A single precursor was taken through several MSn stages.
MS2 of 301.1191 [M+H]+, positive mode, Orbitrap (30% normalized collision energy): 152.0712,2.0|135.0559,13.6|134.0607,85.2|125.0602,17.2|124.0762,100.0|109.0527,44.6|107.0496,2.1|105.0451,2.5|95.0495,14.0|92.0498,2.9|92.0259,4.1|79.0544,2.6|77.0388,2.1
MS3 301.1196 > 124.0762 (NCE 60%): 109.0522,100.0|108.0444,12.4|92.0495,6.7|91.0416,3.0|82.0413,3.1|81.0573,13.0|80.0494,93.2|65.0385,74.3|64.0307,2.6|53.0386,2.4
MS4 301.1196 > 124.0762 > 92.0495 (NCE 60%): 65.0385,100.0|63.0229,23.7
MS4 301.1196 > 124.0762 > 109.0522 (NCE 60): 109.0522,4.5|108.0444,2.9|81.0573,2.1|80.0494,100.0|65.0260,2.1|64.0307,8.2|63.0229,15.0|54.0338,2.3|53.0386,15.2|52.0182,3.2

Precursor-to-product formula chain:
C16H17N2O4+ -(C9H7NO3)-> C7H10NO+ -(CH4O)-> C6H6N+
C16H17N2O4+ -(C9H7NO3)-> C7H10NO+ -(CH3)-> C6H7NO+
Formula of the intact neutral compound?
C16H16N2O4
Compound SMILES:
COc1ccc(C=NOC(=O)Nc2ccccc2OC)cc1
